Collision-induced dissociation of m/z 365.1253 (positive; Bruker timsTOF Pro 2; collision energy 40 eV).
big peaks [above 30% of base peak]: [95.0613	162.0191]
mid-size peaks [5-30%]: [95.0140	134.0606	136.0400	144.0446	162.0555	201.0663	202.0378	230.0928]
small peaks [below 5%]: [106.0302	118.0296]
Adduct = [M+H]+
Neutral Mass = 364.1172
Precursor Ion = C19H17N4O4+
Fragments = 230.0928 C12H12N3O2+; 162.0555 C9H8NO2+; 162.0191 C8H4NO3+; 136.0400 C7H6NO2+; 95.0613 C5H7N2+
Formula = C19H16N4O4
Rdbe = 14
Groups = amide; benzene ring; furan; pyrazole
Smiles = O=C(Nc1cccc(OCCn2cccn2)c1)c1cc(-c2ccco2)on1
